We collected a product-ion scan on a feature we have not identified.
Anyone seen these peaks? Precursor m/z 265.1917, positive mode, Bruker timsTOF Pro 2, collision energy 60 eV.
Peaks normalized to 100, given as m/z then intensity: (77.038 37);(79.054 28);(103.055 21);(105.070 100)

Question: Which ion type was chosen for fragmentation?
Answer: [M+H]+
Question: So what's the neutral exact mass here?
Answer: 264.1838
Question: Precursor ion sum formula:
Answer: C15H25N2O2+
Question: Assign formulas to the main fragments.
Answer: 105.070 C8H9+, 103.055 C8H7+, 79.054 C6H7+, 77.038 C6H5+
Question: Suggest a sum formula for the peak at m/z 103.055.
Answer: C8H7+
Question: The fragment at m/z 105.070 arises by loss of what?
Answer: C7H16N2O2
Question: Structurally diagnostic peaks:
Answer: 77.038 = phenyl
Question: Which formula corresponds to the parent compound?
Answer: C15H24N2O2
Question: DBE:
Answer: 5
Question: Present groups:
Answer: amide; alcohol; tertiary amine; benzene ring
Question: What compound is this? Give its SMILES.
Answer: C(C)(C)(CO)N(C)CC(=O)NCc1ccccc1C
Question: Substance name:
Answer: 2-[(1-hydroxy-2-methylpropan-2-yl)(methyl)amino]-N-[(2-methylphenyl)methyl]acetamide
